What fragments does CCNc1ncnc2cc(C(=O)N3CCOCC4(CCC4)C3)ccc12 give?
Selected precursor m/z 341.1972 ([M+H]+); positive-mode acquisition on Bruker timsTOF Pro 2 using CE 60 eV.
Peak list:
> 30 % | 173.096
5–30 % | 229.110 [C12H13N4O+], 145.066, 313.167 [C17H21N4O2+], 144.057 [C8H6N3+], 172.052 [C9H6N3O+], 200.083 [C11H10N3O+], 201.079 [C10H9N4O+], 172.088 [C10H10N3+], 117.046
≤ 5 % | 202.099 [C11H12N3O+], 285.136 [C15H17N4O2+], 174.068 [C9H8N3O+], 157.066, 129.046 [C8H5N2+]
